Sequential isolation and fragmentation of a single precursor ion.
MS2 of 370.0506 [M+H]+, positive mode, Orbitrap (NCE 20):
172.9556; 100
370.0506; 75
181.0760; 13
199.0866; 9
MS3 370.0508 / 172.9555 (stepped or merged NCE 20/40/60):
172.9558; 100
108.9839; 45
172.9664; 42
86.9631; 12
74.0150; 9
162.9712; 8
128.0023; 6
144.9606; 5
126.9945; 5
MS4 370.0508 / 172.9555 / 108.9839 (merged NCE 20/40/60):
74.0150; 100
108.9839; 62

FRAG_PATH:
C19H14Cl2N3O+, minus C12H11N3 gives C7H3Cl2O+, minus CHClO gives C6H2Cl+
formula	C19H13Cl2N3O
smiles	O=C(NN=C(c1ccccc1)c1cccnc1)c1ccc(Cl)cc1Cl
